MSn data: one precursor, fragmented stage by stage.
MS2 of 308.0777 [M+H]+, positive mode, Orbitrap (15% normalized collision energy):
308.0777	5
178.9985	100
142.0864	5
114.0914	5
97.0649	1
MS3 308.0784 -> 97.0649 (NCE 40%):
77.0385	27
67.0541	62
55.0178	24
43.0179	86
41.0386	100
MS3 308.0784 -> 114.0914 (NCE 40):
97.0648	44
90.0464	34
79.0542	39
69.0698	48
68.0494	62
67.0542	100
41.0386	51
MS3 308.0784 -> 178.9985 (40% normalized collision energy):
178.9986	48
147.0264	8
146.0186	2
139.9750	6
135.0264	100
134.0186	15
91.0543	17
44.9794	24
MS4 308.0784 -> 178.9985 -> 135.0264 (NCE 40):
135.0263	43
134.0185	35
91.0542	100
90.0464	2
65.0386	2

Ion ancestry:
C15H18NO2S2+ -(C9H9NOS2)-> C6H9O+
C15H18NO2S2+ -(C9H6OS2)-> C6H12NO+
C15H18NO2S2+ -(C6H11NO2)-> C9H7S2+ -(CS)-> C8H7S+
{"formula": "C15H17NO2S2", "smiles": "O=C(NCc1cc(-c2ccsc2)cs1)C1CCOCC1"}
